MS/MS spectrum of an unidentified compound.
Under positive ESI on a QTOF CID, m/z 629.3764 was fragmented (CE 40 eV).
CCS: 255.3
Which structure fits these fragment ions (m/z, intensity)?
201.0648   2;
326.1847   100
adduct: [2M+Na]+
formula: C17H25N3O2
smiles: c1cc(CNC(=O)N2CC3CCCC(C3)C2)c(=O)n(C)c1C
